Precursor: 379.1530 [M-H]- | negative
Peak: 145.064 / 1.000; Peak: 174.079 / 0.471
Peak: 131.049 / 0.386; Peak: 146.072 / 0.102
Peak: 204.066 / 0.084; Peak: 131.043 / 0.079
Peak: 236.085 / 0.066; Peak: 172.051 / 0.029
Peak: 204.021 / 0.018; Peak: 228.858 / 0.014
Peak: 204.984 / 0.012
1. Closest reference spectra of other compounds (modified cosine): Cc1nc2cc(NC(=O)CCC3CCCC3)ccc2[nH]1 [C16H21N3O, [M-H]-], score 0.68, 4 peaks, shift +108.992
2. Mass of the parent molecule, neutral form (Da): 380.1597
3. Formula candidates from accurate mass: C19H20N6O3 (+1.5 ppm), C24H25FOS (-1.9 ppm), C13H22F2N6O5 (-4.5 ppm), C19H25FN2O3S (+8.6 ppm), C11H27F3N6OS2 (-9.8 ppm); 103 CHNOPSFCl formulas within 10 ppm
4. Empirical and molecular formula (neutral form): C19H20N6O3
5. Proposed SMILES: Cc1nnnn1-c1cccc(NC(=O)c2ccccc2OCC(=O)N(C)C)c1
6. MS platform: Bruker timsTOF Pro 2
7. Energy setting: 40 eV
8. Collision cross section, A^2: 199.5
